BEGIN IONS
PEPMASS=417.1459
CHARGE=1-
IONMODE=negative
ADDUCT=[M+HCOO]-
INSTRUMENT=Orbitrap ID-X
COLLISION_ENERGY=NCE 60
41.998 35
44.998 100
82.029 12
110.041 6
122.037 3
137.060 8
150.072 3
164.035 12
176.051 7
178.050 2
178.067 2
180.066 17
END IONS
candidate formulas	C23H20N2O3 (+0.8 ppm), C20H21FN2O4 (-2.3 ppm), C20H24ClF3O (+2.5 ppm), C18H20F4N2O2 (+4.3 ppm), C18H29ClN2S2 (+4.4 ppm); 50 CHNOPSFCl formulas within 5 ppm
formula	C20H21FN2O4
fragments	180.066 C9H10NO3-; 164.035 C8H6NO3-; 41.998 CNO-
diagnostic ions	41.998 = cyanate
groups	amide; lactam; methoxy; benzene ring; aryl fluoride
smiles	COc1cc(OC)cc(C(=O)NCC2CC(=O)N(c3ccc(F)cc3)C2)c1
